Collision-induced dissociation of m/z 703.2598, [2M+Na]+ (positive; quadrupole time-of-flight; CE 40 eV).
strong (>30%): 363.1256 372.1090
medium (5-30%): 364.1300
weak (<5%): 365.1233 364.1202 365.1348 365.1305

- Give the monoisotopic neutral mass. 340.1358
- Provide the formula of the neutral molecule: C18H20N4OS
- Elemental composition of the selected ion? C36H40N8NaO2S2+
- Determine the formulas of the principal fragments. 363.1256 C18H20N4NaOS+
